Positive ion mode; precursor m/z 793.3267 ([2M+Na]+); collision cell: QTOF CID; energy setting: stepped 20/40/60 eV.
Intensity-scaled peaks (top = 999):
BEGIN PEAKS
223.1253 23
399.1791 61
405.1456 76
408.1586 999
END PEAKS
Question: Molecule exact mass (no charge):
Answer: 385.1689
Question: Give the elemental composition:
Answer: C22H24FNO4
Question: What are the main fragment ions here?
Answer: 408.1586 C22H24FNNaO4+
